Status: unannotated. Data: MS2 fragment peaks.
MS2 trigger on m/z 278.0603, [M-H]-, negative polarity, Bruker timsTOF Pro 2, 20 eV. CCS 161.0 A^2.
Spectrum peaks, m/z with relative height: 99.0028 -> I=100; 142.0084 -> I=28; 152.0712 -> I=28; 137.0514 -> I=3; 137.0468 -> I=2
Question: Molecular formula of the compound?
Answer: C12H13N3O3S
Question: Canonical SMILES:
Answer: COc1cc(CNC(=O)Nc2nccs2)ccc1O
Question: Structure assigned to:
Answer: 1-[(4-hydroxy-3-methoxyphenyl)methyl]-3-(1,3-thiazol-2-yl)urea
